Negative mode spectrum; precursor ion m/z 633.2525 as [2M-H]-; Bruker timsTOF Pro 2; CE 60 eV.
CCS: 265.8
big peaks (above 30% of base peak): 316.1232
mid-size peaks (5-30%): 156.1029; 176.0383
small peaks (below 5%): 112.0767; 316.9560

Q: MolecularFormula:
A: C14H23NO5S
Q: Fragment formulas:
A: 316.1232 C14H22NO5S-; 176.0383 C6H10NO3S-; 156.1029 C8H14NO2-
Q: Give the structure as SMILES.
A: CC1(NC(=O)C2CCS(=O)(=O)CC2)CCCCC1C(=O)O
